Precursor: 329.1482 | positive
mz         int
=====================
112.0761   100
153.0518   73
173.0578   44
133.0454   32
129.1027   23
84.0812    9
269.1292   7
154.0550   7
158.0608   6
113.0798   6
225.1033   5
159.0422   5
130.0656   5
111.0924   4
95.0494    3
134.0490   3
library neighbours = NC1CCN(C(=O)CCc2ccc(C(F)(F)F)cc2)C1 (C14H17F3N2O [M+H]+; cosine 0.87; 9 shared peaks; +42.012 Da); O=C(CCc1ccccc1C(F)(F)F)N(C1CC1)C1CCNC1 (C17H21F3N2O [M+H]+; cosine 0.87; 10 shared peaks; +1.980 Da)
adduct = [M+H]+
candidate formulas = C16H19F3N2O2 (+3.2 ppm), C18H26ClFS (-5.7 ppm), C12H26Cl2N4O2 (-7.2 ppm), C11H22F2N4O3S (+8.7 ppm); 49 CHNOPSFCl formulas within 10 ppm
formula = C16H19F3N2O2
fragments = 269.1292 C16H17N2O2+, 173.0578 C9H8F3+, 129.1027 C6H13N2O+, 112.0761 C6H10NO+, 84.0812 C5H10N+
rdbe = 7
smiles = CC1NC(=O)CCC1NC(=O)CCc1ccccc1C(F)(F)F
name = N-(2-methyl-6-oxopiperidin-3-yl)-3-[2-(trifluoromethyl)phenyl]propanamide
instrument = Bruker timsTOF Pro 2
collision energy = 40 eV
ccs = 168.5
